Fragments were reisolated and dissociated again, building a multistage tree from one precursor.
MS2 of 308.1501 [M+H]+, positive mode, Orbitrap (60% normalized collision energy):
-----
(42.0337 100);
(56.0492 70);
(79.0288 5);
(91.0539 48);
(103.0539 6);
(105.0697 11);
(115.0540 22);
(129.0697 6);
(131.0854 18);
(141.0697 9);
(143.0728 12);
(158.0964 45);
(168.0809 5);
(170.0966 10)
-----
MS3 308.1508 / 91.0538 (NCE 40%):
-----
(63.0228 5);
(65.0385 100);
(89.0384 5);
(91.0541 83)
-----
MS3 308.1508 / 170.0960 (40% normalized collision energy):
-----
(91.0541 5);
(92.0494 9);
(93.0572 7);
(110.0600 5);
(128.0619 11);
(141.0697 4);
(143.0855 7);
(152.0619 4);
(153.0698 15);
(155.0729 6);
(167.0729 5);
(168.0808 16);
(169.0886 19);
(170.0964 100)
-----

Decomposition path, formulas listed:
C17H18N5O+, minus C10H11N5O gives C7H7+
Question: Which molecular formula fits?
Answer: C17H17N5O
Question: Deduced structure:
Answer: c1ccc(C2(c3nc(-c4ccncn4)no3)CCNCC2)cc1
